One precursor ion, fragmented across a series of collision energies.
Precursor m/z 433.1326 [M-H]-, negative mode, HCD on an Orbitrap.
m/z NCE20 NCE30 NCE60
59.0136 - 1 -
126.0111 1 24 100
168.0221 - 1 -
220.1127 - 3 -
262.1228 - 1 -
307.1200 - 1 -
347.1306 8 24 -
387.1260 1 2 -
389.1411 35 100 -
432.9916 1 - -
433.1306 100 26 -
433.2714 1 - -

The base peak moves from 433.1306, C25H22ClN2O3-, at the lowest energy to 126.0111, C6H5ClN-, at the highest.
1. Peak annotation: 389.1411 C24H22ClN2O-, 347.1306 C22H20ClN2-, 126.0111 C6H5ClN-
2. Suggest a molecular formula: C25H23ClN2O3
3. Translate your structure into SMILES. CC(=O)N1c2ccc(-c3ccc(C(=O)O)cc3)cc2C(Nc2ccc(Cl)cc2)CC1C
